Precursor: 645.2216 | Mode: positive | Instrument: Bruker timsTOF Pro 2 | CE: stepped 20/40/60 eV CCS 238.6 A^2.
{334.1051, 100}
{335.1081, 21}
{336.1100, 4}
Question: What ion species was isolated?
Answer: [2M+Na]+
Question: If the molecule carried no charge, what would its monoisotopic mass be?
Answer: 311.1158
Question: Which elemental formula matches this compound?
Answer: C18H17NO4
Question: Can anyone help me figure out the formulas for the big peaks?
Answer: 334.1051 C18H17NNaO4+
